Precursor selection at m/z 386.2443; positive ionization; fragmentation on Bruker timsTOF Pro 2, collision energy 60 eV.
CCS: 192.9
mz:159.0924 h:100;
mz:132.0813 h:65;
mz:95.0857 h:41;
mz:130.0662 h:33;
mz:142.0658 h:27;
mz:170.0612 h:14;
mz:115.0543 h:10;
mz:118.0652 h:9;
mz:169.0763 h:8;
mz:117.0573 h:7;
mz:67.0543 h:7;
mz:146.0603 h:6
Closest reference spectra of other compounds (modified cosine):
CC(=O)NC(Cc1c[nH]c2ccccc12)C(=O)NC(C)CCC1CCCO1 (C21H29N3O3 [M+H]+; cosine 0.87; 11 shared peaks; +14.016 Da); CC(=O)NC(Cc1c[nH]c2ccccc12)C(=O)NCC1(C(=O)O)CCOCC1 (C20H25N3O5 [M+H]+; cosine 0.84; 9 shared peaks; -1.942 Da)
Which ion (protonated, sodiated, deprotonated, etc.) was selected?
[M+H]+
Theoretical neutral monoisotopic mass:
385.2365
Formulas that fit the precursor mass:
C14H33ClFN7O2 (+0.5 ppm), C22H31N3O3 (+1.3 ppm), C17H32ClN7O (+3.5 ppm), C18H27N9O (+8.2 ppm); 44 CHNOPSFCl formulas within 10 ppm
Which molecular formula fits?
C22H31N3O3
Any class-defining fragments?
159.0924 = tryptophan immonium; 130.0662 = indolylmethyl (quinolinium)
From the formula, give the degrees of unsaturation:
9
Can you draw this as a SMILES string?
CC(C)C(=O)NC(Cc1c[nH]c2ccccc12)C(=O)NC1CCCC1CCO
